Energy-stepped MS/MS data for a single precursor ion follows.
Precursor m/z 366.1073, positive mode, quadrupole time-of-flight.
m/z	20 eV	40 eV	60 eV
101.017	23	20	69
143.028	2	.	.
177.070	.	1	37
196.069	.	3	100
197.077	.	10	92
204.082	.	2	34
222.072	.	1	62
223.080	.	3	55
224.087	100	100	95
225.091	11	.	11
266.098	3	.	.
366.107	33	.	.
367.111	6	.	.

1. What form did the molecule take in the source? [M+H]+
2. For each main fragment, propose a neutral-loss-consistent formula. 224.087 C15H11FN+, 223.080 C15H10FN+, 222.072 C15H9FN+, 177.070 C14H9+
3. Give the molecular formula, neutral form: C20H16FN3OS
4. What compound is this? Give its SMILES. O=C(CCc1c(-c2ccc(F)cc2)[nH]c2ccccc12)Nc1nccs1
